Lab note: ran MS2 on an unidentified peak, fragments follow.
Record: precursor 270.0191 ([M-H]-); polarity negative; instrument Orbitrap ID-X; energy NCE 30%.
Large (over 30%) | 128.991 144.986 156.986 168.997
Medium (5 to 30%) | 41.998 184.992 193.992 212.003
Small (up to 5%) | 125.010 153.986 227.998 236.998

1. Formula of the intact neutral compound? C9H7ClFN5O2
2. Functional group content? aniline nitrogen; benzene ring; aryl fluoride; aryl chloride
3. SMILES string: Nc1nonc1C(=Nc1ccc(F)c(Cl)c1)NO
